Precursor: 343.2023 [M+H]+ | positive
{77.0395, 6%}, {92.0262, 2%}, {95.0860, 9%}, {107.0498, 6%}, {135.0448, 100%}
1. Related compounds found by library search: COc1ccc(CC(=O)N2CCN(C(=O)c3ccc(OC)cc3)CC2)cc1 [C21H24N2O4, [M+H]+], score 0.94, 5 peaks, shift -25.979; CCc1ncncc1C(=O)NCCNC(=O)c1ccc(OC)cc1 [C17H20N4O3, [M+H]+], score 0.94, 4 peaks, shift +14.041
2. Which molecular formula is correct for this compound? C20H26N2O3
3. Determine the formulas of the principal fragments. 135.0448 C8H7O2+; 107.0498 C7H7O+; 95.0860 C7H11+; 77.0395 C6H5+
4. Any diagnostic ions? 135.0448 = methylenedioxybenzyl or methoxybenzoyl, 77.0395 = phenyl
5. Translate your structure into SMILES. COc1ccc(C(=O)N2CCN(C(=O)CC3=CCCCC3)CC2)cc1
6. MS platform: Bruker timsTOF Pro 2
7. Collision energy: 40 eV
8. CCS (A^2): 189.9
